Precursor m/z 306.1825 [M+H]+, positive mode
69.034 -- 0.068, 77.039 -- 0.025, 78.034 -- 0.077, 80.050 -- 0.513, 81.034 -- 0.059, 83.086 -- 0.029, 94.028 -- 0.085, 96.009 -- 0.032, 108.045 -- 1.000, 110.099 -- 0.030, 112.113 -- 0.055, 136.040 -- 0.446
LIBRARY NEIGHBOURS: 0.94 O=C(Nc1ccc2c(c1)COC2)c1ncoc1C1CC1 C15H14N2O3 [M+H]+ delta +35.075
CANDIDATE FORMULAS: C13H24FN3O4 (+0.5 ppm), C15H28ClNO3 (-1.8 ppm), C16H23N3O3 (+4.2 ppm), C11H23F4N3O2 (+8.5 ppm), C21H23NO (-9.0 ppm); 18 CHNOPSFCl formulas within 10 ppm
FORMULA: C16H23N3O3
FRAGMENTS: 136.040 C7H6NO2+; 108.045 C6H6NO+; 94.028 C5H4NO+; 80.050 C5H6N+; 78.034 C5H4N+
SMILES: CC(=O)NC(C)C1CCN(C(=O)c2ncoc2C2CC2)CC1
INSTRUMENT: Bruker timsTOF Pro 2
COLLISION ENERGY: 60 eV
CCS: 170.1
